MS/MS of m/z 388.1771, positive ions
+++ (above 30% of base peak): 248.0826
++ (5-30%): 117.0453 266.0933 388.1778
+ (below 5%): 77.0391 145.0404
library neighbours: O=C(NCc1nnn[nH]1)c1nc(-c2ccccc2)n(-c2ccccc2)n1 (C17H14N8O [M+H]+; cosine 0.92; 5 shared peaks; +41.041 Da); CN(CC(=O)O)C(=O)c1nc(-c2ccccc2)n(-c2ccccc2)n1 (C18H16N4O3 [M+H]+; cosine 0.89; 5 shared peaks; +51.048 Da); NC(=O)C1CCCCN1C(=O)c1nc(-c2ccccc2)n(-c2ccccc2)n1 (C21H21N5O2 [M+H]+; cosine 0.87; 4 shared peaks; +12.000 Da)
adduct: [M+H]+
candidate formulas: C22H21N5O2 (+0.8 ppm), C17H24F3N5S (-1.6 ppm), C11H23F6N5O3 (-1.8 ppm), C14H22FN7O5 (+8.2 ppm); 80 CHNOPSFCl formulas within 10 ppm
formula: C22H21N5O2
fragments: 266.0933 C15H12N3O2+; 248.0826 C15H10N3O+
diagnostic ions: 77.0391 = phenyl
groups: amide; lactam; benzene ring; pyrrolidine
smiles: O=C1CC2(CCN(C(=O)c3nc(-c4ccccc4)n(-c4ccccc4)n3)C2)CN1
name: 7-(1,5-diphenyl-1H-1,2,4-triazole-3-carbonyl)-2,7-diazaspiro[4.4]nonan-3-one
instrument: Bruker timsTOF Pro 2
collision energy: 40 eV
ccs: 200.1
